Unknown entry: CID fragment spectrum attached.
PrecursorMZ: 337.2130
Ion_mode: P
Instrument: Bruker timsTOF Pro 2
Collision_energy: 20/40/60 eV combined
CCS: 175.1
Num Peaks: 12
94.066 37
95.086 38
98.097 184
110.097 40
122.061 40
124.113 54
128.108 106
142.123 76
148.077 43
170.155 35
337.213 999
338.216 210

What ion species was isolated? [M+H]+
Top-ranked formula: C18H28N2O4
Compound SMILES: CC(=O)Nc1ccc(OCC(O)CN2CCCCC2CCO)cc1
